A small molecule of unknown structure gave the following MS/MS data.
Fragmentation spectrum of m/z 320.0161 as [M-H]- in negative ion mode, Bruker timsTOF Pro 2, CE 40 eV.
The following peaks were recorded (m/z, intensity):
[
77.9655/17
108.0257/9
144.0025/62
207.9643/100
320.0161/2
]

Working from [M-H]-: M = 320.0161 + 1.0073 = 321.0234 Da.
Mass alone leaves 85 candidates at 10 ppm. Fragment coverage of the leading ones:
C10H9F2N3O5S +0.9 ppm, 100%
C12H13ClFNO4S -1.3 ppm, 100%
C13H11N3O3S2 -2.5 ppm, 100%
In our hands C12H13ClFNO4S and C13H11N3O3S2 covered the product ions equally; we went with C12H13ClFNO4S (-1.3 ppm, RDBE 6).
Peak-by-peak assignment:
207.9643 C6H4ClFNO2S-, loss of C6H8O2
77.9655 NO2S-, loss of C12H12ClFO2
Our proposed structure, c1cc(F)cc(S(=O)(=O)NC2CCC(C(=O)O)C2)c1Cl, matches the formula C12H13ClFNO4S.
